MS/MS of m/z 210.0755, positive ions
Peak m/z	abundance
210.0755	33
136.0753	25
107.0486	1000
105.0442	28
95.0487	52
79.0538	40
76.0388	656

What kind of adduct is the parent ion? [M+H]+. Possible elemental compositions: C5H12ClN5O2 (+1.3 ppm), C8H13F2NOS (-1.8 ppm), C10H11NO4 (-2.8 ppm), C11H12FNS (+3.7 ppm). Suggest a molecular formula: C10H11NO4. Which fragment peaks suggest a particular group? 107.0486 = hydroxybenzyl. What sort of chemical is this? Carboxylic acids and derivatives. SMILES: O=C(O)CNC(=O)Cc1ccc(O)cc1. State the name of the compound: 4-Hydroxyphenylacetylglycine. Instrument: Orbitrap ID-X. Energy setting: merged NCE 15/20/60.
